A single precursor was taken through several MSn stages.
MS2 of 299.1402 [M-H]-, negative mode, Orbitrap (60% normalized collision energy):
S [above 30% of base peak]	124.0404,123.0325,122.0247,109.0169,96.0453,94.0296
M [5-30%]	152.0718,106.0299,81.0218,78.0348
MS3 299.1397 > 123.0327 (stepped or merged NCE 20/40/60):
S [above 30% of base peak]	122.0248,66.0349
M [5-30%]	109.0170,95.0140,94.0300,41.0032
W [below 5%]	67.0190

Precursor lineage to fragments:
C17H19N2O3- -(C11H14NO)-> C6H5NO2-
Which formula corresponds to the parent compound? C17H20N2O3. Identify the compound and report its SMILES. CCOc1cn(C)c(C(=O)Nc2ccccc2CC)cc1=O.
